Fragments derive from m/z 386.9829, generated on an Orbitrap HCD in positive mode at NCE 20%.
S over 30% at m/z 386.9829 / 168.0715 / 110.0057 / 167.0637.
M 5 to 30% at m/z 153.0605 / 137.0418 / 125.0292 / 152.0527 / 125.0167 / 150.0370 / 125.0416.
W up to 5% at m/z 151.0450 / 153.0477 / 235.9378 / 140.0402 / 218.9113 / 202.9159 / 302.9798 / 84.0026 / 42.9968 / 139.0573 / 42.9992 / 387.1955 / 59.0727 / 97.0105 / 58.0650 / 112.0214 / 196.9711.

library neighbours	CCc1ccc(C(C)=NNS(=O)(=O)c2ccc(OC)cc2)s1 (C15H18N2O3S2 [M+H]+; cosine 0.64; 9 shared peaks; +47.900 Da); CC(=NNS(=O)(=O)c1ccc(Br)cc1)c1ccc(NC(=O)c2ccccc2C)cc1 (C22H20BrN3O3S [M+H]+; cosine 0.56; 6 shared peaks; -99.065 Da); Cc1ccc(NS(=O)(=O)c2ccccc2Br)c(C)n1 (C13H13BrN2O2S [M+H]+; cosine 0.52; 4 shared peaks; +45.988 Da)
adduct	[M+H]+
neutral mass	385.9758
formula	C14H15BrN2O2S2
groups	sulfonamide, benzene ring, thiophene, aryl bromide
smiles	N(N=C(c1cccs1)C(C)C)S(=O)(=O)c1ccc(Br)cc1
name	4-bromo-N'-[2-methyl-1-(2-thienyl)propylidene]benzenesulfonohydrazide
